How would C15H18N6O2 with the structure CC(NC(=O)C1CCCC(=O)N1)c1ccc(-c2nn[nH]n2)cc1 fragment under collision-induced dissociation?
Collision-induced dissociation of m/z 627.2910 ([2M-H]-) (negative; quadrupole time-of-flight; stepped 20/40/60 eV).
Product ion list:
  123.056 -> 2
  141.067 -> 28
  285.136 -> 3
  313.142 -> 100
